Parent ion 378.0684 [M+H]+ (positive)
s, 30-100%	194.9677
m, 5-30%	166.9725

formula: C17H16ClN3O3S
smiles: C(=O)(c1sc2ccccc2c1Cl)N1CC(OC)CC1c1nnc(C)o1
name: 2-[(2R,4S)-1-(3-chloro-1-benzothiophene-2-carbonyl)-4-methoxypyrrolidin-2-yl]-5-methyl-1,3,4-oxadiazole
instrument: Bruker timsTOF Pro 2
collision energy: 40 eV
ccs: 184.3
